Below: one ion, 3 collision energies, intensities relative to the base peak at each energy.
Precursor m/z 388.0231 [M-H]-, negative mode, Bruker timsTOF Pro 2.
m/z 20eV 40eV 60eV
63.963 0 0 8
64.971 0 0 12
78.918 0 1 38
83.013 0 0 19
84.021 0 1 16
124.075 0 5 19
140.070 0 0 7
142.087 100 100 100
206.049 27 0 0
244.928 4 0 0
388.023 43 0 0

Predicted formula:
C15H20BrNO4S
SMILES:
O=C(O)CC1CCCN(S(=O)(=O)CCc2ccccc2Br)C1
